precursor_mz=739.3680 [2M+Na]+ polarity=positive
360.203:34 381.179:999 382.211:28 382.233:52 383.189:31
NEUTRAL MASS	358.1893
FORMULA	C20H26N2O4
INSTRUMENT	Bruker timsTOF Pro 2
COLLISION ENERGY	20/40/60 eV combined
CCS	262.4
